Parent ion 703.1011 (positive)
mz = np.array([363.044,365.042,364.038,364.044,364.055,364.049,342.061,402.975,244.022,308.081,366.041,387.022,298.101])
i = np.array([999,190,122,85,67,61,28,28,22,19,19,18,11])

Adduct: [2M+Na]+
Formula: C14H16N2O4S2
Instrument: Bruker timsTOF Pro 2
Collision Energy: 60 eV
Ccs: 242.1
